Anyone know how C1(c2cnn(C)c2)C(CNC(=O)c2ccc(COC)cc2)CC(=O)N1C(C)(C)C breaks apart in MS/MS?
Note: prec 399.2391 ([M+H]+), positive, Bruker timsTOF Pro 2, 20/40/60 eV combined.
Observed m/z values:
strong (>30%): 166.0972 [C8H12N3O+] 178.0981 [C9H12N3O+] 234.1603 [C13H20N3O+]
medium (5-30%): 89.0391 [C7H5+] 121.0767 [C7H9N2+] 133.0765 [C8H9N2+] 161.0714 [C9H9N2O+] 222.1604 [C12H20N3O+] 399.2403 [C22H31N4O3+]
weak (<5%): 95.0612 [C5H7N2+] 96.0446 [C5H6NO+] 106.0655 [C7H8N+] 118.0586 135.0919 [C8H11N2+] 150.1034 [C8H12N3+]
CCS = 202.7
